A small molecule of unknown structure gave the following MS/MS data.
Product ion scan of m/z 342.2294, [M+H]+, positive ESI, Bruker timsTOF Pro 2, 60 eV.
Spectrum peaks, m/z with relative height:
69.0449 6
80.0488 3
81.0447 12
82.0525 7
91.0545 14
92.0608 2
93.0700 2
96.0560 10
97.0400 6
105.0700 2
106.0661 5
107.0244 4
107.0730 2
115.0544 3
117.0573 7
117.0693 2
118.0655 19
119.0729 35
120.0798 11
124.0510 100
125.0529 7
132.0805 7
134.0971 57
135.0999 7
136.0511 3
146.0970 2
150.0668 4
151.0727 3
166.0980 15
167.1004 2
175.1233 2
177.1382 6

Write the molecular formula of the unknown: C19H27N5O. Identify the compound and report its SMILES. c1cccc(C)c1N1CCN(C(=O)Nc2cn(C)nc2C(C)C)CC1.
